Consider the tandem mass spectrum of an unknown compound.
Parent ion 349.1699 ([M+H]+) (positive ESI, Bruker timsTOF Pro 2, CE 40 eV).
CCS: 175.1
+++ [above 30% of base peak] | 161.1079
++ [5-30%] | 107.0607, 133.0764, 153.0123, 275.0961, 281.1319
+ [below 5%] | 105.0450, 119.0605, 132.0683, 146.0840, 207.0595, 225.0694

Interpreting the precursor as [M+H]+ gives M = 349.1699 - 1.0073, i.e. 348.1626 Da.
58 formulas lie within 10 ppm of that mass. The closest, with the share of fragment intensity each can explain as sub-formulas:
C17H24N4O2S +1.8 ppm, 100%
C15H26FN2O4P +3.5 ppm, 100%
C14H22F2N4O4 +4.9 ppm, 95%
C10H21FN10OS +6.2 ppm, 100%
Coverage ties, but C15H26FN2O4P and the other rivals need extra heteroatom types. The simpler C17H24N4O2S is right (+1.8 ppm; RDBE 8).
MS2 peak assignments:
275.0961 C13H15N4OS+, loss of C4H10O
161.1079 C10H13N2+, loss of C7H12N2O2S
153.0123 C6H5N2OS+, loss of C11H20N2O
133.0764 C8H9N2+, loss of C9H16N2O2S
107.0607 C6H7N2+, loss of C11H18N2O2S
Our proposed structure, n1cc(N2CCC(n3ccnc3)CC2)ccc1S(=O)(=O)C(C)(C)C, matches the formula C17H24N4O2S.
